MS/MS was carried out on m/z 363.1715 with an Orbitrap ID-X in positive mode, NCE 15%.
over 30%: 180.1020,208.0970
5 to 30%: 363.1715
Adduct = [M+H]+
Candidate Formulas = C19H23FN2O4 (+0.1 ppm), C19H29ClF2S (-1.2 ppm), C13H29Cl2FN4O2 (-2.6 ppm), C13H24FN6O3P (+3.0 ppm), C22H22F4 (-4.3 ppm); 39 CHNOPSFCl formulas within 5 ppm
Formula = C19H23FN2O4
Fragments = 208.0970 C11H14NO3+, 180.1020 C10H14NO2+
Smiles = CCOc1cc(F)ccc1NC(=O)C(C)N1C(=O)C2CCCCC2C1=O
Name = 2-(1,3-dioxo-octahydro-1H-isoindol-2-yl)-N-(2-ethoxy-4-fluorophenyl)propanamide
